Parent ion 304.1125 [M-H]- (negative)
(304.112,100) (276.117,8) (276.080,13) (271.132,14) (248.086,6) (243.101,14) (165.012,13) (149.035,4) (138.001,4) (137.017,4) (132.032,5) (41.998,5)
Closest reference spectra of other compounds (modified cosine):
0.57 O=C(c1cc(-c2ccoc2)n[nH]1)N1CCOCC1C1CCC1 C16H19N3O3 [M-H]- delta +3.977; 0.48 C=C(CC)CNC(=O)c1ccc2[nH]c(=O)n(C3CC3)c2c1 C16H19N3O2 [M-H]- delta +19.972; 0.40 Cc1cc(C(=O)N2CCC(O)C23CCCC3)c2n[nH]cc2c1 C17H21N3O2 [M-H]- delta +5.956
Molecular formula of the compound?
C15H19N3O2S
Main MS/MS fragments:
276.117 C14H18N3OS-; 276.080 C13H14N3O2S-; 271.132 C15H17N3O2-; 248.086 C12H14N3OS-; 243.101 C13H13N3O2-; 165.012 C7H5N2OS-; 132.032 C7H4N2O-; 41.998 CNO-
Predicted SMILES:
C1Sc2ncc(C(=O)NCC3(CC)CCC3)cc2NC1=O
Instrument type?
Orbitrap ID-X
Collision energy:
NCE 20/45/60 merged
